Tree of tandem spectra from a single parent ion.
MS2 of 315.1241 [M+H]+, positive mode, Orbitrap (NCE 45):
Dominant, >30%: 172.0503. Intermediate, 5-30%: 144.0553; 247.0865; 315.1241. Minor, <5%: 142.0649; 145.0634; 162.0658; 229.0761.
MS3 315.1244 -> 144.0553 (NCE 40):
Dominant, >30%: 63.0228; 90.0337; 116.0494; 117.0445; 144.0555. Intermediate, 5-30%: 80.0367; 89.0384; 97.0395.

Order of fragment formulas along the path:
C19H15N4O+ -(C11H9NO)-> C8H6N3+
- Give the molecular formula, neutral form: C19H14N4O
- Molecular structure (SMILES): O=C(Nc1ccc2ccccc2c1)c1ccc(-n2cccn2)nc1
